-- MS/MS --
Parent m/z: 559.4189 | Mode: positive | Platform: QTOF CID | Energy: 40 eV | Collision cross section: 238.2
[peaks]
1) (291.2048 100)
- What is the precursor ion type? [2M+Na]+
- Empirical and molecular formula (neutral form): C15H28N2O2
- Compound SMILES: CC1(CCCO)CCCN1C(=O)NC1CCCCC1
